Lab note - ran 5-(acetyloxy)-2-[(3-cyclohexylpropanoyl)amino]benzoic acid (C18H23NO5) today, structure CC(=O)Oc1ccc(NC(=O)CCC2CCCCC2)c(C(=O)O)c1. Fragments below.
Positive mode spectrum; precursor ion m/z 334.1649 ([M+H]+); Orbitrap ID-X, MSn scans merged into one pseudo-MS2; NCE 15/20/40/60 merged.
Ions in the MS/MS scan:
53.039:7[C4H5+] 67.054:5[C5H7+] 68.013:32[C3H2NO+] 69.070:4[C5H9+] 79.054:7[C6H7+] 80.049:11[C5H6N+] 81.033:33[C5H5O+] 93.070:7[C7H9+] 108.044:66[C6H6NO+] 121.101:12[C9H13+] 136.039:100[C7H6NO2+] 139.112:2[C9H15O+] 178.050:42[C9H8NO3+] 196.060:16[C9H10NO4+]
